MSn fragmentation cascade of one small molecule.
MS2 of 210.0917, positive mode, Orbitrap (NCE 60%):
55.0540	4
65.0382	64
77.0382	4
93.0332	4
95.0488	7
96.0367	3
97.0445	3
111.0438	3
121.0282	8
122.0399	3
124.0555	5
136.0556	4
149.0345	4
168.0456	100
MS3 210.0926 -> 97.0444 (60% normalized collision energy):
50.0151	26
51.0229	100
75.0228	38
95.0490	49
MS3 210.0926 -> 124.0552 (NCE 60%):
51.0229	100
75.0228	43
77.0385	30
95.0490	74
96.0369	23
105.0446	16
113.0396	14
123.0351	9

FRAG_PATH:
C11H13FNO2+ -(C5H7NO2)-> C6H6F+
C11H13FNO2+ -(C4H6O2)-> C7H7FN+
1. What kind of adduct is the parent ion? [M+H]+
2. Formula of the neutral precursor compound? C11H12FNO2
3. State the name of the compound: 3-fluoro-4-pyrrolidinobenzoic acid
4. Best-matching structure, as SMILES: O=C(O)c1ccc(N2CCCC2)c(F)c1
